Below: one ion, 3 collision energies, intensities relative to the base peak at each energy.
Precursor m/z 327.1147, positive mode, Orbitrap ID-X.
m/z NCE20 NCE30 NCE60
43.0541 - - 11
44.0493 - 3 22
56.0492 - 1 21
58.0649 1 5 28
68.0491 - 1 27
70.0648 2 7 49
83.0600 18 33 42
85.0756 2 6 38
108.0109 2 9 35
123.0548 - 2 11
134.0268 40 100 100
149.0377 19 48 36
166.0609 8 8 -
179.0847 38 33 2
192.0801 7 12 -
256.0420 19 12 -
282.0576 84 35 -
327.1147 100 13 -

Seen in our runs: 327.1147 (C10H23N4O4S2+) tops the low-energy scan, 134.0268 (C4H8NO2S+) tops the high-energy scan.
1. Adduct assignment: [M+H]+
2. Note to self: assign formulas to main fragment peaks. 282.0576 C8H16N3O4S2+, 256.0420 C6H14N3O4S2+, 192.0801 C6H14N3O2S+, 179.0847 C6H15N2O2S+, 149.0377 C4H9N2O2S+, 134.0268 C4H8NO2S+, 108.0109 C2H6NO2S+, 85.0756 C4H9N2+
3. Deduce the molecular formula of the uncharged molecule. C10H22N4O4S2
4. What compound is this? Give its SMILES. CN(C)S(=O)(=O)N1CCN(S(=O)(=O)N2CCCC2)CC1
